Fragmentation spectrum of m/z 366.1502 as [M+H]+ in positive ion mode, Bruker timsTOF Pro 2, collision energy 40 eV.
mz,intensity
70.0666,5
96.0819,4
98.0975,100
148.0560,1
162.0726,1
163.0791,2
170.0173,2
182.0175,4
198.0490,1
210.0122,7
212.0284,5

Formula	C17H21ClFN5O
Smiles	Cc1c(C(=O)N(C)C2CCCN(C)C2)nnn1-c1ccc(F)c(Cl)c1
